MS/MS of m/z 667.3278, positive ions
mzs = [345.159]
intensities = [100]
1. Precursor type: [2M+Na]+
2. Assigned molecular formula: C17H23FN2O3
3. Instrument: Bruker timsTOF Pro 2
4. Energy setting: 20 eV
5. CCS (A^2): 250.1
